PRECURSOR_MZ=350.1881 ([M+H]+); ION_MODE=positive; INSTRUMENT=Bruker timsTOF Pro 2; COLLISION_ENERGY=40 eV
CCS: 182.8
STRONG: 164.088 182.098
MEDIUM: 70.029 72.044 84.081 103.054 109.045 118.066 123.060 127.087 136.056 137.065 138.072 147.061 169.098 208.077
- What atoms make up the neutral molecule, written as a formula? C18H24FN3O3
- Assigned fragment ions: 182.098 C10H13FNO+, 164.088 C10H11FN+, 138.072 C8H9FN+, 137.065 C8H8FN+, 127.087 C6H11N2O+, 109.045 C7H6F+, 84.081 C5H10N+, 70.029 C3H4NO+
- Any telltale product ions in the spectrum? 109.045 = fluorobenzyl; 84.081 = tetrahydropyridinium (piperidine type)
- In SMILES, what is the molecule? CC(=O)N1CCC(NC(=O)N2CCOC(c3ccccc3F)C2)CC1
- Name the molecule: N-(1-acetylpiperidin-4-yl)-2-(2-fluorophenyl)morpholine-4-carboxamide
